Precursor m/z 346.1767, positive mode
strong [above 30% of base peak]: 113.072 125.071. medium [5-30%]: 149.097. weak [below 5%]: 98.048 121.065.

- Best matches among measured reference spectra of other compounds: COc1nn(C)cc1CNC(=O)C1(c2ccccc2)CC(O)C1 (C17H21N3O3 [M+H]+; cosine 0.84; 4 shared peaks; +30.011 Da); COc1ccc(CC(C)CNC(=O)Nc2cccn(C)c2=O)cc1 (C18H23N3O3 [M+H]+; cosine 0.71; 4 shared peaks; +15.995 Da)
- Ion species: [M+H]+
- Formula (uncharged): C18H23N3O4
- Main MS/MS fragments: 149.097 C10H13O+, 125.071 C6H9N2O+, 113.072 C5H9N2O+
- Functional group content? amide; alcohol; methoxy; benzene ring; pyrazole
- Translate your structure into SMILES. COc1ccc(C2(C(=O)NCc3cn(C)nc3OC)CC(O)C2)cc1
- Instrument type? Bruker timsTOF Pro 2
- CE: 40 eV
- CCS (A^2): 186.0
